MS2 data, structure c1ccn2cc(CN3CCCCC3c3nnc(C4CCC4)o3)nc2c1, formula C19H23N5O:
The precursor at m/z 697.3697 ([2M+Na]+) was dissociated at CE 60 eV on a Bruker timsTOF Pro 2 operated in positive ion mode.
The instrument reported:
131.060   9 C8H7N2+; 214.134   100 C13H16N3+; 236.116   7 C13H15N3Na+; 332.147   4 C17H19N5NaO+; 360.180   86 C19H23N5NaO+
CCS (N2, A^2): 258.1
